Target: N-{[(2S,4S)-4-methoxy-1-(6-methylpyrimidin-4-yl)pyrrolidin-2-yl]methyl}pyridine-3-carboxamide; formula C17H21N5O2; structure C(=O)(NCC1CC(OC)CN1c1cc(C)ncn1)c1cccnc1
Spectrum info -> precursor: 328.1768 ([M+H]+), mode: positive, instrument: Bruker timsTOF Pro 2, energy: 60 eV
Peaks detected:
(66.0351 92) C4H4N+
(78.0348 759) C5H4N+
(80.0503 171) C5H6N+
(81.0457 93) C4H5N2+
(82.0536 149)
(93.0454 364) C5H5N2+
(106.0296 492) C6H4NO+
(107.0612 187) C6H7N2+
(109.0638 151)
(122.0720 133) C6H8N3+
(123.0560 89) C6H7N2O+
(132.0689 97) C8H8N2+
(133.0644 70)
(134.0720 999) C7H8N3+
(146.0723 119) C8H8N3+
(147.0919 108) C9H11N2+
(150.0669 69) C7H8N3O+
(159.0797 100)
(174.1034 278) C10H12N3+
Collision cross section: 178.8
